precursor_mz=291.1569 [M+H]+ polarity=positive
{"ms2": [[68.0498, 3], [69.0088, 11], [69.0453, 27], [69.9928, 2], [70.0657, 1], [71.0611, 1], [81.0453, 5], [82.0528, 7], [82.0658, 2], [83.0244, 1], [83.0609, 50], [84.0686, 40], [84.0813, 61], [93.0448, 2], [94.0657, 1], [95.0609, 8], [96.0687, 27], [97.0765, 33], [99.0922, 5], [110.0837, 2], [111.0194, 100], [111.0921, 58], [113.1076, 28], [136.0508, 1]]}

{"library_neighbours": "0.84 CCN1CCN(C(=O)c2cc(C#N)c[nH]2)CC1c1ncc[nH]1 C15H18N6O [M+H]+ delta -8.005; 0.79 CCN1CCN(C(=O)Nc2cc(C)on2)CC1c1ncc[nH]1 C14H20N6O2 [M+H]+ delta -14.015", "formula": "C13H18N6O2", "fragments": "113.1076 C6H13N2+; 111.0921 C6H11N2+; 111.0194 C4H3N2O2+; 97.0765 C5H9N2+; 84.0813 C5H10N+; 84.0686 C4H8N2+; 83.0609 C4H7N2+; 69.0453 C3H5N2+", "rdbe": "8", "name": "4-ethyl-3-(1H-imidazol-2-yl)-N-(1,2-oxazol-3-yl)piperazine-1-carboxamide", "smiles": "c1conc1NC(=O)N1CCN(CC)C(c2ncc[nH]2)C1", "instrument": "Bruker timsTOF Pro 2", "collision_energy": "60 eV", "ccs": "163.5"}
